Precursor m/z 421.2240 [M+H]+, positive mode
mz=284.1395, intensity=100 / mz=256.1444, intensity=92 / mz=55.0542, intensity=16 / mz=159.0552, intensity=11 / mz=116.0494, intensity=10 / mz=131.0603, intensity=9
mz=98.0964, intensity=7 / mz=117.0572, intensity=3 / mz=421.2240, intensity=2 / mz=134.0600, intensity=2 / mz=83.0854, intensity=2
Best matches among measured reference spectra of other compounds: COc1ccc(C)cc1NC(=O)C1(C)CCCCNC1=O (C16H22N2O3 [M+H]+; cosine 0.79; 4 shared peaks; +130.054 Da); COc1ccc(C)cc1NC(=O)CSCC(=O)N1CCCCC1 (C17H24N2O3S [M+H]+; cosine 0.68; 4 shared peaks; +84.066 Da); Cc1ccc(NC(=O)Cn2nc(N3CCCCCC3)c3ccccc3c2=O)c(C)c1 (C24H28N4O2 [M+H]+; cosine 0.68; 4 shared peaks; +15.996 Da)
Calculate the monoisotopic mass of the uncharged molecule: 420.2161
Top-ranked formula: C24H28N4O3
Please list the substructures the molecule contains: amide, benzene ring, piperidine, pyrimidine
Which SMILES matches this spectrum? O=C(Cn1c(=O)nc(N2CCCC(C)C2)c2ccccc21)Nc1ccc(OCC)cc1
Identified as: N-(4-ETHOXYPHENYL)-2-[4-(3-METHYLPIPERIDIN-1-YL)-2-OXO-1,2-DIHYDROQUINAZOLIN-1-YL]ACETAMIDE
Instrument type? Orbitrap ID-X, MSn scans merged into one pseudo-MS2
Which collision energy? NCE 20/30/40/60 merged
